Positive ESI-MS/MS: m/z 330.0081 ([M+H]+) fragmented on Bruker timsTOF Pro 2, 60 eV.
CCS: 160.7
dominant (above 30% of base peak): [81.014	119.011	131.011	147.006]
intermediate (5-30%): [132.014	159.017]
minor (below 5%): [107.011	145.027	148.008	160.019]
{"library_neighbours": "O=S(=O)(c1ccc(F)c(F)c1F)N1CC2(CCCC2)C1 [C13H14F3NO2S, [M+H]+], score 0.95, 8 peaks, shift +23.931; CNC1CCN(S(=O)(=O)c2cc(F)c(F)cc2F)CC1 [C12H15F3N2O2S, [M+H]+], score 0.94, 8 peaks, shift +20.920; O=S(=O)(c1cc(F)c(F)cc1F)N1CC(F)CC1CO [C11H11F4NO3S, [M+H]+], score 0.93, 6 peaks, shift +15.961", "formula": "C10H10F3NO4S2", "rdbe": "5", "smiles": "CS(=O)(=O)C1CN(S(=O)(=O)c2ccc(F)c(F)c2F)C1"}
